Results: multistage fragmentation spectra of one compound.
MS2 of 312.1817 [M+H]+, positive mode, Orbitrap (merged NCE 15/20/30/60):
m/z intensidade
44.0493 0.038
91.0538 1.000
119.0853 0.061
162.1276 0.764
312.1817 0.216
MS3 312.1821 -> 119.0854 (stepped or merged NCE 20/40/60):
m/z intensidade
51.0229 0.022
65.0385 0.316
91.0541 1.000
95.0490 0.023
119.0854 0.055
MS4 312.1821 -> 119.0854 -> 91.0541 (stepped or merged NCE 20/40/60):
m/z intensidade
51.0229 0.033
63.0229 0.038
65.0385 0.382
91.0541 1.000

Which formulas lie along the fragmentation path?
C17H22N5O+ -(C8H11N5O)-> C9H11+ -(C2H4)-> C7H7+
Q: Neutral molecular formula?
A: C17H21N5O
Q: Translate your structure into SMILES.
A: CC(CN(C)Cc1nnc2c(=O)n(C)ccn12)c1ccccc1
